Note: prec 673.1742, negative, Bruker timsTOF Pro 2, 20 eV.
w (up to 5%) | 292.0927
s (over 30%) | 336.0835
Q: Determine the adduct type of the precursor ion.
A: [2M-H]-
Q: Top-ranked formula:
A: C12H17F2N3O4S
